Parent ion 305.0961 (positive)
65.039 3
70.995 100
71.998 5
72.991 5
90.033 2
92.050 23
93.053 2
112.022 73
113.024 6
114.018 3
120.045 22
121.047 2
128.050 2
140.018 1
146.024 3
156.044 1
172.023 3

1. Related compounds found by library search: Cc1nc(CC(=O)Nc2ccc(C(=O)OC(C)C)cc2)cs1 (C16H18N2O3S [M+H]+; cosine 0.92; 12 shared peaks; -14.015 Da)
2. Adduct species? [M+H]+
3. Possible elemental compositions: C10H19F2O6P (+0.3 ppm), C15H16N2O3S (+2.2 ppm), C20H13FO2 (-3.7 ppm), C14H21ClO3S (-3.8 ppm), C7H21ClN6OS2 (-6.1 ppm); 59 CHNOPSFCl formulas within 10 ppm
4. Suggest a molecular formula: C15H16N2O3S
5. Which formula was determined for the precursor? C15H17N2O3S+
6. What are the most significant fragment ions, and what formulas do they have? 146.024 C8H4NO2+, 120.045 C7H6NO+, 112.022 C5H6NS+, 92.050 C6H6N+
7. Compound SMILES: CCOC(=O)c1ccccc1NC(=O)Cc1csc(C)n1
8. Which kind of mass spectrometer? Bruker timsTOF Pro 2
9. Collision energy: 60 eV
10. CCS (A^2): 174.4
